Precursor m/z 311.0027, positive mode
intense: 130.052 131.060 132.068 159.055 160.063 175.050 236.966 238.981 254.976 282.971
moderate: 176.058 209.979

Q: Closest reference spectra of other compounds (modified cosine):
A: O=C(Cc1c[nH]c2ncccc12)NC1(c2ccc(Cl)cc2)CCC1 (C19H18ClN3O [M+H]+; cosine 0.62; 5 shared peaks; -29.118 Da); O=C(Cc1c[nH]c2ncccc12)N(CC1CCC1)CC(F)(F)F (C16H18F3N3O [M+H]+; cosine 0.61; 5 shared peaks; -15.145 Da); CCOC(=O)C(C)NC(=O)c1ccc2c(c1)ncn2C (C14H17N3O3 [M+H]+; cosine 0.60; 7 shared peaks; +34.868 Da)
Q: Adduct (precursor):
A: [M+H]+
Q: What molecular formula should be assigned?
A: C12H11BrN2O3
Q: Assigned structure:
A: CCOC(=O)c1cnc2ccc(OC)nc2c1Br
Q: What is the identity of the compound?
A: Ethyl 4-bromo-6-methoxy-1,5-naphthyridine-3-carboxylate
Q: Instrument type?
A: Orbitrap ID-X
Q: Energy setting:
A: NCE 60%
